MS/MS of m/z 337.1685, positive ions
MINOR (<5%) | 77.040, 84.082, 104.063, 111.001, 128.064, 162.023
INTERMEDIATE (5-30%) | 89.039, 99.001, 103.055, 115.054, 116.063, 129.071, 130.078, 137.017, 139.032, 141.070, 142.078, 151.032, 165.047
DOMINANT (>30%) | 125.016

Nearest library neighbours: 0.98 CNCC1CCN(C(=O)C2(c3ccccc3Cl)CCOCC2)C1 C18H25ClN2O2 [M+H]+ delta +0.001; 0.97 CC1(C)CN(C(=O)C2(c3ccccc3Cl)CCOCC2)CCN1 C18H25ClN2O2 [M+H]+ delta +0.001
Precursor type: [M+H]+
Which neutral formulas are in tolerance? C18H25ClN2O2 (+2.3 ppm), C17H25N2O3P (+2.8 ppm), C10H22FN8O2P (+7.4 ppm), C21H21FN2O (-7.6 ppm), C19H20N4O2 (+7.7 ppm); 45 CHNOPSFCl formulas within 10 ppm
Best-fit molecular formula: C18H25ClN2O2
MS2 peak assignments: 142.078 C11H10+; 130.078 C10H10+; 125.016 C7H6Cl+
Which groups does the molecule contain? amide, secondary amine, benzene ring, piperidine, aryl chloride
2D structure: CNC1CCN(C(=O)C2(c3ccccc3Cl)CCOCC2)CC1
Instrument: Bruker timsTOF Pro 2
Collision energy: 60 eV
Collision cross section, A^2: 173.5
